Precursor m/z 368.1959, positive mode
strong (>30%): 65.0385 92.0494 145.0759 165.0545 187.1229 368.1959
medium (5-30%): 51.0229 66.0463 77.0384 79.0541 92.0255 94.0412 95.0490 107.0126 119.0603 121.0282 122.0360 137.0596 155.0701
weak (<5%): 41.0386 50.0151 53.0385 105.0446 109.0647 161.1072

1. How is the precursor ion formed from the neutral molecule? [M+H]+
2. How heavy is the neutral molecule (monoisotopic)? 367.1896
3. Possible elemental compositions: C13H29N5O5S (-0.9 ppm), C9H25F4N9S (-1.0 ppm), C13H26F5N3O3 (-2.2 ppm), C21H25N3O3 (-2.6 ppm), C19H24F3N3O (+4.0 ppm); 24 CHNOPSFCl formulas within 5 ppm
4. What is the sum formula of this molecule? C21H25N3O3
5. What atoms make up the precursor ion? C21H26N3O3+
6. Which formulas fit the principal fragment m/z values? 187.1229 C12H15N2+, 165.0545 C9H9O3+, 145.0759 C9H9N2+, 121.0282 C7H5O2+, 77.0384 C6H5+
7. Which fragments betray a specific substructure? 77.0384 = phenyl
8. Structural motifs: amide; methoxy; benzene ring; imidazole
9. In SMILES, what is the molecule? CCCn1c(C(C)NC(=O)c2ccc(OC)c(OC)c2)nc2ccccc21
10. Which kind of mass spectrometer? Orbitrap ID-X, MSn scans merged into one pseudo-MS2
11. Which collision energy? merged NCE 20/30/40/60
